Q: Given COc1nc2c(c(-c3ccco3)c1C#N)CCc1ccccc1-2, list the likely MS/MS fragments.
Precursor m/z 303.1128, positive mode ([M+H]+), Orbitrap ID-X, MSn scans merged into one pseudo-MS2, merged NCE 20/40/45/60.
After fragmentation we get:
Mass: 204.0807 214.0651 216.0808 231.0917 232.0996 240.0682 241.0760 242.0838 243.0917 258.0787 259.0865 260.0943 270.0788 271.0866 287.0816 288.0893 303.1127
rel_int: 5 5 4 5 4 2 8 6 3 3 25 29 7 2 27 11 100
assignment: [C15H10N+] [C16H8N+] [C16H10N+] [C16H11N2+] [C16H12N2+] [C17H8N2+] [C17H9N2+] [C17H10N2+] [C17H11N2+] [C17H10N2O+] [C17H11N2O+] [C17H12N2O+] [C18H10N2O+] [C18H11N2O+] [C18H11N2O2+] [C18H12N2O2+] [C19H15N2O2+]
